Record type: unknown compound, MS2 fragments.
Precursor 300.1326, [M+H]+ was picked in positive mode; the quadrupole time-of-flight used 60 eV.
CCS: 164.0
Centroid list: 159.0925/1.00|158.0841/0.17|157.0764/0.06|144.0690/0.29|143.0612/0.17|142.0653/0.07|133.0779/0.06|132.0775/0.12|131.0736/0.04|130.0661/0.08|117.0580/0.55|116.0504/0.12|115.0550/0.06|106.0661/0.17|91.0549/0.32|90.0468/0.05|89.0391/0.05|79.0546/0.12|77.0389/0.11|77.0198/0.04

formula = C14H16F3N3O
name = N-[(1,7-dimethyl-1H-1,3-benzodiazol-2-yl)methyl]-4,4,4-trifluorobutanamide
smiles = Cc1cccc2nc(CNC(=O)CCC(F)(F)F)n(C)c12
